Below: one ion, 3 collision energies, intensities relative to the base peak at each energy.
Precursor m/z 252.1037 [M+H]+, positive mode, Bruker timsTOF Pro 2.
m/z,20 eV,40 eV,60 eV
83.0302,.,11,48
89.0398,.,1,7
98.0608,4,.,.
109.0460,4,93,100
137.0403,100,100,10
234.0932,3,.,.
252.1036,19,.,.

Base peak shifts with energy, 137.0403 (C8H6FO+) first, then 109.0460 (C7H6F+) at the top of the ramp.
Question: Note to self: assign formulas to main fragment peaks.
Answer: 137.0403 C8H6FO+; 109.0460 C7H6F+
Question: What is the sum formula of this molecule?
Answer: C13H14FNO3
Question: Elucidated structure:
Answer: Cc1ccc(C(=O)N2CCC(C(=O)O)C2)cc1F
